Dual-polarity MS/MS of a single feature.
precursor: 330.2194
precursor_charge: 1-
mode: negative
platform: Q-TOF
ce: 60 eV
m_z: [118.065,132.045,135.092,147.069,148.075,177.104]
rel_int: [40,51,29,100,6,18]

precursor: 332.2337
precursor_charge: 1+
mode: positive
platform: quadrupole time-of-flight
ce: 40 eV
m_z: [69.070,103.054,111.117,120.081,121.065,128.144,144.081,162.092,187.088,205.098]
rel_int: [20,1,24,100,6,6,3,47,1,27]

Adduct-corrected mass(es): 331.2267 from 330.2194 as [M-H]-, 331.2264 from 332.2337 as [M+H]+.
Question: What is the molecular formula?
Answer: C19H29N3O2
Question: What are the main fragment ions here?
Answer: from the [M+H]+ precursor, 205.098 C11H13N2O2+, 162.092 C10H12NO+, 120.081 C8H10N+, 111.117 C8H15+, 69.070 C5H9+
Question: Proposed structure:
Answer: CC(=O)Nc1ccc(CCNC(=O)NC2CC(C)CC(C)C2)cc1
Question: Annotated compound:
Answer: N-[4-(2-{[(3,5-dimethylcyclohexyl)carbamoyl]amino}ethyl)phenyl]acetamide
